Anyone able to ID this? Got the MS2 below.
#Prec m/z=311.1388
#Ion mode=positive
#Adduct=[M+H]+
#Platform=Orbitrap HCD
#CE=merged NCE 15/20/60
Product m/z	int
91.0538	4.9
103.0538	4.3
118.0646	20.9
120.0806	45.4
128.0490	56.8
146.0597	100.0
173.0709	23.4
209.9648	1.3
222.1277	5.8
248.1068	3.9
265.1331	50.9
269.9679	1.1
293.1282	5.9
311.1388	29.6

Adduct [M+H]+ -> M = 311.1388 - 1.0073 = 310.1315 Da
There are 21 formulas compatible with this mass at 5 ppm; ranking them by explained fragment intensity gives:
C18H18N2O3 -0.7 ppm, 99%
C12H19N6O2P +2.6 ppm, 98%
C8H16F2N8O3 +0.6 ppm, 92%
Scoring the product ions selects C18H18N2O3 (mass error -0.7 ppm, RDBE 11).
Product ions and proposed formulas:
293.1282 C18H17N2O2+, loss of water (H2O)
265.1331 C17H17N2O+, loss of formic acid (or H2O + CO) (CH2O2)
173.0709 C10H9N2O+, loss of C8H10O2
146.0597 C9H8NO+, loss of C9H11NO2
128.0490 C9H6N+, loss of C9H13NO3
120.0806 C8H10N+, loss of C10H9NO3; phenylalanine immonium
118.0646 C8H8N+, loss of C10H11NO3
103.0538 C8H7+, loss of C10H12N2O3
91.0538 C7H7+, loss of C11H12N2O3; benzyl/tropylium
Cleaved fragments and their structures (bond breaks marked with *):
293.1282 *C(=O)C(Cc1ccccc1)NC(=O)N1CCc2ccccc21
265.1331 *C(Cc1ccccc1)NC(=O)N1CCc2ccccc21
173.0709 *C(*)NC(=O)N1CCc2ccccc21
146.0597 *C(=O)N1CCc2ccccc21
The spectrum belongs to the C18H18N2O3 compound c1ccc2c(c1)CCN2C(=O)NC(Cc1ccccc1)C(=O)O.
